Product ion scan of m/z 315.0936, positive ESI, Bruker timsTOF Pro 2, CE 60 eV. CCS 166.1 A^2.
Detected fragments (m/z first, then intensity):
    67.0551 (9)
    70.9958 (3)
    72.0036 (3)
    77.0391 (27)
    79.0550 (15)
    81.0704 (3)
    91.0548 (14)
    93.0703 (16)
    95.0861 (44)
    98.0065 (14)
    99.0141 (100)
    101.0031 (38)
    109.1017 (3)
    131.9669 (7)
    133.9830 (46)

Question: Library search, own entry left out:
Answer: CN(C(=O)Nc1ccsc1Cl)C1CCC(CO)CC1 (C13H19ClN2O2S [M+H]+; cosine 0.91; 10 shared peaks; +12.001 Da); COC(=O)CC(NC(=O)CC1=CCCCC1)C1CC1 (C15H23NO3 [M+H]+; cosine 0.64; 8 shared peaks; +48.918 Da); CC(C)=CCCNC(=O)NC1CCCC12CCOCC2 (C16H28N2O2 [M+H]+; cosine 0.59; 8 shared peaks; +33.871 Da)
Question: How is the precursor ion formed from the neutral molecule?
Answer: [M+H]+
Question: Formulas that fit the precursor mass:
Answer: C14H19ClN2O2S (+2.4 ppm), C12H15FN4O3S (+4.6 ppm), C9H19N2O8P (-5.0 ppm), C23H10N2 (+6.1 ppm); 65 CHNOPSFCl formulas within 10 ppm
Question: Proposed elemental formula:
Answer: C14H19ClN2O2S
Question: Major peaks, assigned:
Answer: 133.9830 C4H5ClNS+, 99.0141 C4H5NS+, 95.0861 C7H11+
Question: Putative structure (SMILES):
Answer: O=C(Nc1ccsc1Cl)NC1CCCC12CCOCC2
